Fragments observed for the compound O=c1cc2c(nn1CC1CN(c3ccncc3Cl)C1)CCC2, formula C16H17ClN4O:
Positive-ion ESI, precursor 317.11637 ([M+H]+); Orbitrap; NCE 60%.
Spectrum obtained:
# major
136.07529 141.02097 [C6H6ClN2+]
# moderate
67.05386 108.08026 129.02089 [C5H6ClN2+] 160.07530 [C10H10NO+] 169.05246 [C8H10ClN2+] 181.05246 [C9H10ClN2+] 194.04741
